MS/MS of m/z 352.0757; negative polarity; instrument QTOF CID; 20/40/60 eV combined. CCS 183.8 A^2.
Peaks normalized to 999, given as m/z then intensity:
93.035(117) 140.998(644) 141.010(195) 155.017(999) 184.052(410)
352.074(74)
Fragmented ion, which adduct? [M-H]-. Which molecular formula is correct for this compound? C18H15N3O3S. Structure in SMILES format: O=S(=O)(CCNc1ncnc2c1oc1ccccc12)c1ccccc1.
